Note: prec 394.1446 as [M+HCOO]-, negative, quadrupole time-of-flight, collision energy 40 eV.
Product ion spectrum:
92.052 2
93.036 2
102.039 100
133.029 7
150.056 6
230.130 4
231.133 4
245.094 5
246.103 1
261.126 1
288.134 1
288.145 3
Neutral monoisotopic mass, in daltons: 349.1460. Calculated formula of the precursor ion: C18H24N3O5S-. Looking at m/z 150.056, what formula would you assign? C8H8NO2-. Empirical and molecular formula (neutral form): C17H23N3O3S. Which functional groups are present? amide, urea, thioether, benzene ring, pyrrolidine. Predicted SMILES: C1CSCCN1C(=O)NC1CCN(C(=O)COc2ccccc2)C1. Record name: N-[1-(2-phenoxyacetyl)pyrrolidin-3-yl]thiomorpholine-4-carboxamide.
